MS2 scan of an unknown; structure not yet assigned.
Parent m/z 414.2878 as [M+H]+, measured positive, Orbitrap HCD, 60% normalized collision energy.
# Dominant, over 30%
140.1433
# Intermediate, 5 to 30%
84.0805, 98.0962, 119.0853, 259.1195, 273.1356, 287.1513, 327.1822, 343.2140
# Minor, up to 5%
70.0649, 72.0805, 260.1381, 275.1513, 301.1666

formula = C23H35N5O2
groups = methoxy, tertiary amine, aniline nitrogen, benzene ring, pyrrolidine, pyrimidine
smiles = COc1cc2nc(N3CCCC3)nc(NCCCCCN3CCCC3)c2cc1OC
